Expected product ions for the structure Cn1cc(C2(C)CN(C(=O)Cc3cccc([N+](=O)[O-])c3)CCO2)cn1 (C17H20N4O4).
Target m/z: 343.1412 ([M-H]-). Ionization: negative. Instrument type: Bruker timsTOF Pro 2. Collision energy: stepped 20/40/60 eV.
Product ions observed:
96.0451:21, 104.0261:78, 116.0254:29, 123.0552:27, 136.0404:999, 162.0197:997, 343.1427:922
CCS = 183.3
